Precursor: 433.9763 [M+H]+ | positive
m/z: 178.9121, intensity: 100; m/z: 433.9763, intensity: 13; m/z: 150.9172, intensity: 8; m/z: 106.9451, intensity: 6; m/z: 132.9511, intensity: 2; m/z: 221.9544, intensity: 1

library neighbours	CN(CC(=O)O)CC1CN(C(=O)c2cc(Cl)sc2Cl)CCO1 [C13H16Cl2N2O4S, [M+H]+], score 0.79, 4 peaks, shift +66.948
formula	C16H11Cl2F2N3OS2
smiles	O=C(c1cc(Cl)sc1Cl)N1CCN(c2nc3c(F)cc(F)cc3s2)CC1
instrument	Orbitrap ID-X
collision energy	NCE 20/30/60 merged
